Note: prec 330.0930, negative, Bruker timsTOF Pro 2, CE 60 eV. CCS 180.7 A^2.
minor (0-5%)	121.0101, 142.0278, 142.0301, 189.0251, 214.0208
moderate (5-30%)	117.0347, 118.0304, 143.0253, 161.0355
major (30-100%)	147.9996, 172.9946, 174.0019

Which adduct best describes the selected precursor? [M-H]-
Candidate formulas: C15H22ClNO3S (-1.9 ppm), C16H17N3O3S (+3.7 ppm), C11H23FNO5PS (-4.8 ppm); 67 CHNOPSFCl formulas within 10 ppm
Give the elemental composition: C16H17N3O3S
What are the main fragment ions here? 174.0019 C9H4NOS-; 172.9946 C9H3NOS-; 118.0304 C7H4NO-
Any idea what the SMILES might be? NC(=O)c1cc(-c2csc(CCN3CCCC3=O)n2)ccc1O
